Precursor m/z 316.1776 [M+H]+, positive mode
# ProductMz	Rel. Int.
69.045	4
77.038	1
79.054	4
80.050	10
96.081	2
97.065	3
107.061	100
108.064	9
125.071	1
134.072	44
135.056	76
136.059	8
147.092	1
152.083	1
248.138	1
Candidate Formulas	C11H24F3N5S (-0.4 ppm), C16H21N5O2 (+2.5 ppm), C9H26FN7S2 (+8.9 ppm); 23 CHNOPSFCl formulas within 10 ppm
Formula	C16H21N5O2
Rdbe	9
Smiles	CNc1ccc(C(=O)NC2CC(Cn3ccnc3)CC2O)nc1
Instrument	Bruker timsTOF Pro 2
Collision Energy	40 eV
Ccs	180.8
